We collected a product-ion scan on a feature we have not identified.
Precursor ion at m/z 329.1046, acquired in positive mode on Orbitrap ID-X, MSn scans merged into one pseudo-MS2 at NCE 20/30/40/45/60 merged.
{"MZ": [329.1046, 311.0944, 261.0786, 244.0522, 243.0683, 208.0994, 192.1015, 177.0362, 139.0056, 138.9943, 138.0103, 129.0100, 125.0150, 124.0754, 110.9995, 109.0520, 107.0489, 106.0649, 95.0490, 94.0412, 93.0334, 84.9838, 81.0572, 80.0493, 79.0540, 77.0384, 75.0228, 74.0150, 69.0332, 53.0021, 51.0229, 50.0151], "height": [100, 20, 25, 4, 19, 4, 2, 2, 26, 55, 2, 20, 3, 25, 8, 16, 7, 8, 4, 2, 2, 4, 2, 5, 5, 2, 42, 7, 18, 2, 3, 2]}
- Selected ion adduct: [M+H]+
- Monoisotopic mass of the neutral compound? 328.0979
- Report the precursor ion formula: C18H18ClN2O2+
- Peak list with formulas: 261.0786 C14H14ClN2O+; 138.9943 C7H4ClO+; 75.0228 C6H3+
- m/z 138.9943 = C7H4ClO+
- The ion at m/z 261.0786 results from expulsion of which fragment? C4H4O
- What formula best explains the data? C18H17ClN2O2
- Degree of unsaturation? 11
- Groups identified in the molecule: amide, benzene ring, aryl chloride
- SMILES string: Cc1c(NC(=O)c2cccc(Cl)c2)cccc1NC(=O)C1CC1
